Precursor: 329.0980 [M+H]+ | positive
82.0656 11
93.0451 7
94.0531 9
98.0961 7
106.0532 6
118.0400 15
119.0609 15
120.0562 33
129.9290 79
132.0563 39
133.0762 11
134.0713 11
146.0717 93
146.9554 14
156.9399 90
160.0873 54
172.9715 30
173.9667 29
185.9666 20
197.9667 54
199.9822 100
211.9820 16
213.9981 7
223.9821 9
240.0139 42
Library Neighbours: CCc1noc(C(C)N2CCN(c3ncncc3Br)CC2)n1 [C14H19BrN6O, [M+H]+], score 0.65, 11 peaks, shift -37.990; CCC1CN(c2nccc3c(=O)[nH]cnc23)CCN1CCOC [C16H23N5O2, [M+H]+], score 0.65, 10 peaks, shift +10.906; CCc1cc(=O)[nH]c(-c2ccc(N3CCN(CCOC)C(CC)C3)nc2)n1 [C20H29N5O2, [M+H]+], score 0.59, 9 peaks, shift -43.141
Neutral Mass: 328.0899
Formula: C13H21BrN4O
Fragments: 240.0139 C9H11BrN3+, 199.9822 C6H7BrN3+, 197.9667 C6H5BrN3+, 160.0873 C9H10N3+, 156.9399 C4H2BrN2+, 146.0717 C8H8N3+, 132.0563 C7H6N3+, 120.0562 C6H6N3+
Groups: alcohol, tertiary amine, piperazine, pyrimidine, aryl bromide
Name: 1-[4-(5-bromopyrimidin-4-yl)-2-methylpiperazin-1-yl]-2-methylpropan-2-ol
Smiles: CC1CN(c2ncncc2Br)CCN1CC(C)(C)O
Instrument: Bruker timsTOF Pro 2
Collision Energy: 60 eV
Ccs: 167.5
